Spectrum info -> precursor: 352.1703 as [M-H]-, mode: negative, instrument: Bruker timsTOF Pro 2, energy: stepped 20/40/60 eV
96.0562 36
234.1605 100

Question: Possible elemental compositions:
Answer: C17H27N3O3S (+0.7 ppm), C20H23F4N (+2.6 ppm), C22H24FNO2 (-4.3 ppm), C13H27N3O8 (-6.3 ppm); 42 CHNOPSFCl formulas within 10 ppm
Question: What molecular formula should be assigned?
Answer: C17H27N3O3S
Question: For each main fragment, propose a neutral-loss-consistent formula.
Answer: 234.1605 C13H20N3O-; 96.0562 C4H6N3-
Question: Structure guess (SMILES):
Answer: n1(C2CCS(=O)(=O)C2)nc(C)cc1NC(=O)CCC1CCCCC1
